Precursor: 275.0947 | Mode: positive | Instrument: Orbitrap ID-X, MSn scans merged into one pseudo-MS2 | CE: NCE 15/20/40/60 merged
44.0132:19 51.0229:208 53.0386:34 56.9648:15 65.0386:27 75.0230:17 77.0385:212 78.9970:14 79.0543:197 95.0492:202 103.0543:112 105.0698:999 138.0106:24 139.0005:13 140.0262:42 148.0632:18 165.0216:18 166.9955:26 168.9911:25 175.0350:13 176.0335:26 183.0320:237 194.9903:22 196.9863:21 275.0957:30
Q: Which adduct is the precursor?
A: [M+H]+
Q: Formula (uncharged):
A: C15H15ClN2O
Q: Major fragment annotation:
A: 183.0320 C8H8ClN2O+; 105.0698 C8H9+; 77.0385 C6H5+
Q: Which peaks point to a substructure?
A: 77.0385 = phenyl
Q: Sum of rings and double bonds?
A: 9
Q: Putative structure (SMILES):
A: Cc1ccccc1CNc1cc(C(N)=O)ccc1Cl
Q: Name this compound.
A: 4-chloro-3-{[(2-methylphenyl)methyl]amino}benzamide
